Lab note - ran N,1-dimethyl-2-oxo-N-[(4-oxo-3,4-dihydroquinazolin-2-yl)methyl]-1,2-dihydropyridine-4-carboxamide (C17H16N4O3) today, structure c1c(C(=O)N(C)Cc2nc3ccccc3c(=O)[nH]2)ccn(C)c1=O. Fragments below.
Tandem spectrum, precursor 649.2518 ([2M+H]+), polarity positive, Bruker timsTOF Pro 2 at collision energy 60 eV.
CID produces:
major, above 30% of base peak	136.0399 [C7H6NO2+], 325.1303 [C17H17N4O3+], 307.1187 [C17H15N4O2+]
moderate, 5-30%	108.0446 [C6H6NO+], 189.0921
minor, below 5%	188.0834 [C10H10N3O+], 78.0342 [C5H4N+]
